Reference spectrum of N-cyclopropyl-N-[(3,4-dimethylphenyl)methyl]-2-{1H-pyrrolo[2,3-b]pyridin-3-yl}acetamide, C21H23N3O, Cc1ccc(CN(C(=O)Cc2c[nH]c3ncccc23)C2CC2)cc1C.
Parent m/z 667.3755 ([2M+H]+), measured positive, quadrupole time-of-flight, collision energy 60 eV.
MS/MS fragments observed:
334.1926	999	C21H24N3O+
119.0859	98	C9H11+
159.0558	31	C9H7N2O+
132.0683	23	C8H8N2+
131.0606	21	C8H7N2+
249.1389	21
